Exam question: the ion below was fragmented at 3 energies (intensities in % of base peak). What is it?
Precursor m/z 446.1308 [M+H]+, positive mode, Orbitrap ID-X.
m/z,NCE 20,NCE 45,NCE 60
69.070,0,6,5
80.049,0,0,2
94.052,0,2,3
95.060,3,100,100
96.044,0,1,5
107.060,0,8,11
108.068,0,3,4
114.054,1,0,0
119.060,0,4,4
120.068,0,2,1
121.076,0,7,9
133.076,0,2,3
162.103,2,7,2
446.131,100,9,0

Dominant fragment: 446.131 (C20H24N5O3S2+) at low energy, 95.060 (C5H7N2+) at high energy.
Question: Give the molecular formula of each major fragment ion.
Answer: 107.060 C6H7N2+; 95.060 C5H7N2+
Question: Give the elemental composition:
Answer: C20H23N5O3S2
Question: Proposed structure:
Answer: O=S(=O)(c1cc(-c2noc(C3CCCC3)n2)cs1)N1CCN(c2ccccn2)CC1
Question: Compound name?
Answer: 1-{[4-(5-CYCLOPENTYL-1,2,4-OXADIAZOL-3-YL)THIOPHEN-2-YL]SULFONYL}-4-(PYRIDIN-2-YL)PIPERAZINE
